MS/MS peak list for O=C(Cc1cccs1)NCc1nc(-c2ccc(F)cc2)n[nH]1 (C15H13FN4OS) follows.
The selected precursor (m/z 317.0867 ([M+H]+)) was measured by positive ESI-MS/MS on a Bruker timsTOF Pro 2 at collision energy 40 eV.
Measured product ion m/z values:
176.062|100 C9H7FN3+
122.041|53
97.011|42 C5H5S+
193.089|4 C9H10FN4+
CCS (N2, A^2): 174.3
